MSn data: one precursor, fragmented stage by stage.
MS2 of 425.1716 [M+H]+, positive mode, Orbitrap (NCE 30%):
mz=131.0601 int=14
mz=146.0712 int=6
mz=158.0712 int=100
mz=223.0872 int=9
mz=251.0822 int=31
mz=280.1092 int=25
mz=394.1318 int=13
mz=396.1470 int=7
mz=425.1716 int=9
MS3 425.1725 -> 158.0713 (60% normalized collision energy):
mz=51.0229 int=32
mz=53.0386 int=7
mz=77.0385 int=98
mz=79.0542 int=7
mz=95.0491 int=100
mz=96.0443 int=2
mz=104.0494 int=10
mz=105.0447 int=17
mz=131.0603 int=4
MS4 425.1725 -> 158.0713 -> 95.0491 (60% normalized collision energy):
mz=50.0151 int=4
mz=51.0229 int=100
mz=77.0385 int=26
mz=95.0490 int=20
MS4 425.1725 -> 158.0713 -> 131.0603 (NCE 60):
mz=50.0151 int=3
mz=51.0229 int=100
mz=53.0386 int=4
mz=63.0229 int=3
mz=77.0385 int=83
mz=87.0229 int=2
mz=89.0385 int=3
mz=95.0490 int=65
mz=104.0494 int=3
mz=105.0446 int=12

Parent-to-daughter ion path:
C24H21N6O2+ -(C15H13N3O2)-> C9H8N3+ -(CHN)-> C8H7N2+
Candidate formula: C24H20N6O2. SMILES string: c1(C)noc2nc(-c3ccc(C)cc3)cc(C(=O)NCc3nncn3-c3ccccc3)c12.
